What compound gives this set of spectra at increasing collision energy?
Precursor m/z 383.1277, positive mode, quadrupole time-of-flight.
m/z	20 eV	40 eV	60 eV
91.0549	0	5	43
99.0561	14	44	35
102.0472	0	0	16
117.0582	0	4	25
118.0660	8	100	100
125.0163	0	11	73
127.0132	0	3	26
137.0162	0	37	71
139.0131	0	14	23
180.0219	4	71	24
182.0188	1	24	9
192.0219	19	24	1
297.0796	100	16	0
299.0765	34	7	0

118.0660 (C8H8N+) becomes the base peak at high energy, while 297.0796 (C17H14ClN2O+) holds that role at low energy.
ADDUCT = [M+H]+
FRAGMENTS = 297.0796 C17H14ClN2O+; 192.0219 C10H7ClNO+; 180.0219 C9H7ClNO+; 125.0163 C7H6Cl+; 118.0660 C8H8N+; 117.0582 C8H7N+; 102.0472 C8H6+; 99.0561 C4H7N2O+
FORMULA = C20H19ClN4O2
SMILES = c1(NCc2ncc(-c3ccccc3Cl)o2)ccccc1CN1CCNC1=O
